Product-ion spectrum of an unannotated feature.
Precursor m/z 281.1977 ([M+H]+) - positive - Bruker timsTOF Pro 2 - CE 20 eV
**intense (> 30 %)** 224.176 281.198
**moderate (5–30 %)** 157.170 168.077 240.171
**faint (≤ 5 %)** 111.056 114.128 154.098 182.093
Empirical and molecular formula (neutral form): C14H24N4O2. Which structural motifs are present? amide, tertiary amine, piperazine. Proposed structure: N1(C)CCN(C(=O)Cc2nonc2C)C(CC(C)C)C1.
